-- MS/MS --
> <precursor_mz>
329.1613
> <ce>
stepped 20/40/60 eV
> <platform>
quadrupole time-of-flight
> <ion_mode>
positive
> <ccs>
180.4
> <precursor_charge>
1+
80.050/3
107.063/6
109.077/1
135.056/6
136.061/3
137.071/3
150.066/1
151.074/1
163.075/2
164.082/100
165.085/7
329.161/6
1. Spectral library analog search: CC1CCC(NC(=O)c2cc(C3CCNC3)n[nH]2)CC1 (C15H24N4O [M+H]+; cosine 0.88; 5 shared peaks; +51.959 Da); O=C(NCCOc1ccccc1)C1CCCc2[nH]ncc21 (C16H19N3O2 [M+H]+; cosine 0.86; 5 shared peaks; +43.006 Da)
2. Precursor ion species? [M+H]+
3. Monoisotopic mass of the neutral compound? 328.1535
4. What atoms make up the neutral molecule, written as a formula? C17H20N4O3
5. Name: N-(2-ethoxyphenyl)-2-{3-oxo-2H,3H,5H,6H,7H,8H-pyrido[4,3-c]pyridazin-6-yl}acetamide
6. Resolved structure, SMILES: c1ccc(NC(=O)CN2CCc3n[nH]c(=O)cc3C2)c(OCC)c1
